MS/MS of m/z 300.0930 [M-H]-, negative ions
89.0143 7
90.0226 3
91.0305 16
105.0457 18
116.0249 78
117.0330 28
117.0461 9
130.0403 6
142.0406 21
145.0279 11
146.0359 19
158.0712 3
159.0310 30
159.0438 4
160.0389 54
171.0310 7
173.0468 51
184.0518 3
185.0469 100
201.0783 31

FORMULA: C14H15N5OS
FRAGMENTS: 146.0359 C7H4N3O-; 142.0406 C8H4N3-; 116.0249 C6H2N3-
GROUPS: amide; pyridine
SMILES: O=C(Nc1nnc(C2CC2)s1)c1ccc(NC2CC2)nc1
INSTRUMENT: Bruker timsTOF Pro 2
COLLISION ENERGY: 60 eV
CCS: 179.2
